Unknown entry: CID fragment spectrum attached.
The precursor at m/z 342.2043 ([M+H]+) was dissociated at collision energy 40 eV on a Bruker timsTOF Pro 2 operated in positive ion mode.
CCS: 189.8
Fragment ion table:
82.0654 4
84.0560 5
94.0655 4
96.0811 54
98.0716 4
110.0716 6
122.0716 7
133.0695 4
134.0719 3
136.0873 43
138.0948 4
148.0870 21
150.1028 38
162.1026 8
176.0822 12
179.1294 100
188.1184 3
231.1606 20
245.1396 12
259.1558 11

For [M+H]+ the neutral molecule weighs 342.2043 - 1.0073 = 341.1970.
Of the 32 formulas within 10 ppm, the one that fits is C17H23N7O (+1.8 ppm, RDBE 10).
Fragments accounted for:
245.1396 C13H17N4O+, loss of C4H7N3
231.1606 C13H19N4+, loss of C4H5N3O
179.1294 C9H15N4+, loss of C8H9N3O
150.1028 C8H12N3+, loss of C9H12N4O
148.0870 C8H10N3+, loss of C9H14N4O
136.0873 C7H10N3+, loss of C10H14N4O
96.0811 C6H10N+, loss of C11H14N6O
Substructure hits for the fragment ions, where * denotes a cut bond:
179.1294 *CN1CCCCC1c1n[nH]c(C)n1
150.1028 *CCCCC(*)c1n[nH]c(C)n1
148.0870 *CCCCC(*)c1n[nH]c(C)n1
136.0873 *CCCC(*)c1n[nH]c(C)n1
Output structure Cc1nc(C2CCCCN2Cc2cc(-c3cnn(C)c3C)no2)n[nH]1, formula C17H23N7O.
